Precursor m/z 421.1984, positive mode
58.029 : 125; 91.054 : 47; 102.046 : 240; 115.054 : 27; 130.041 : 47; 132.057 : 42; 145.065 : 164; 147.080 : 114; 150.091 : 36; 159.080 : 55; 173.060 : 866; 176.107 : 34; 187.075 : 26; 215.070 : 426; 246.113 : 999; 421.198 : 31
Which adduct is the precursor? [M+H]+
Write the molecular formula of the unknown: C22H24N6O3
Which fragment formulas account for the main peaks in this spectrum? 246.113 C14H16NO3+, 215.070 C13H11O3+, 173.060 C11H9O2+, 145.065 C10H9O+, 102.046 C8H6+
What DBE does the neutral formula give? 14
Molecular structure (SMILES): COc1ccc(C2C(C(=O)NCc3nnnn3-c3ccccc3)CCC(=O)N2C)cc1
Which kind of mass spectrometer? Orbitrap ID-X, MSn scans merged into one pseudo-MS2
Which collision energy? NCE 15/20/40/60 merged
